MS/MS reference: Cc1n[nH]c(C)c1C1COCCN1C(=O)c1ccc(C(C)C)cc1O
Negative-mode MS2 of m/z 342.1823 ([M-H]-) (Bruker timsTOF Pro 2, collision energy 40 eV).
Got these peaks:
strong (>30%): 96.046 [C5H6NO-] 107.061 [C6H7N2-] 137.072 [C7H9N2O-]
medium (5-30%): 109.077 [C6H9N2-] 122.049 [C6H6N2O-] 135.082 [C9H11O-] 204.102 [C12H14NO2-]
weak (<5%): 160.075
CCS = 190.5
